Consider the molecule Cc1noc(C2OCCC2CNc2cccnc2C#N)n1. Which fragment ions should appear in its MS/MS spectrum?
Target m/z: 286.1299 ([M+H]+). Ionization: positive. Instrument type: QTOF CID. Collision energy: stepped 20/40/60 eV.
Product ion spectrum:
132.0562 / 1.00 [C7H6N3+]
105.0452 / 0.37 [C6H5N2+]
78.0346 / 0.16 [C5H4N+]
286.1312 / 0.15 [C14H16N5O2+]
155.0821 / 0.08 [C7H11N2O2+]
86.0609 / 0.04 [C4H8NO+]
202.0979 / 0.04 [C11H12N3O+]
103.0300 / 0.04 [C6H3N2+]
114.0560 / 0.03
97.0285 / 0.03
CCS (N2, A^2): 167.5
